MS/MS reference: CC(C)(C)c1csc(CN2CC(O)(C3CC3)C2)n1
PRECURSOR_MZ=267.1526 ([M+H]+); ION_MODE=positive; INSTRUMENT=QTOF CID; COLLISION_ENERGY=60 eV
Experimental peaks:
{"m_z": [139.045, 127.045, 113.042, 99.026, 94.065, 80.049, 79.054, 77.038],
 "abundance": [17, 16, 42, 100, 29, 18, 24, 38],
 "ion": ["C7H9NS+", "C6H9NS+", "", "", "C6H8N+", "C5H6N+", "C6H7+", "C6H5+"]}
